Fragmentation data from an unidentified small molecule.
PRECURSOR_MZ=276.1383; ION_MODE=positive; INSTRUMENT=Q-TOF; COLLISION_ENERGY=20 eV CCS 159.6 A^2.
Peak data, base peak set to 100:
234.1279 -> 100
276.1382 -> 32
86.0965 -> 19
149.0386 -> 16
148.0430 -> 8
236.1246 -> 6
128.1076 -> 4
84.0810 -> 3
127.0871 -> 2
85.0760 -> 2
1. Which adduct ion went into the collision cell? [M+H]+
2. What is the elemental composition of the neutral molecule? C11H21N3O3S
3. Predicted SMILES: CC(=O)N1CCN(S(=O)(=O)N2CCCCC2)CC1
4. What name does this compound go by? 1-[4-(piperidine-1-sulfonyl)piperazin-1-yl]ethan-1-one
